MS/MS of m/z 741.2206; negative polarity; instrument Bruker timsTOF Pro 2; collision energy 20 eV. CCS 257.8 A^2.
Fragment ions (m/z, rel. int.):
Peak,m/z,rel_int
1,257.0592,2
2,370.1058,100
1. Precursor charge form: [2M-H]-
2. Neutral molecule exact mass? 371.1136
3. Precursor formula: C34H43Cl2N2O12-
4. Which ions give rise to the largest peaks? 370.1058 C17H21ClNO6-
5. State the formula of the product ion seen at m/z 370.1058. C17H21ClNO6-
6. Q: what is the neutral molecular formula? C17H22ClNO6
7. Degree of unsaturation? 7
8. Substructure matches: carboxylic acid, amide, methoxy, benzene ring, morpholine, aryl chloride
9. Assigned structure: COc1cc(C(=O)N2CCOCC2C(=O)O)cc(Cl)c1OCC(C)C
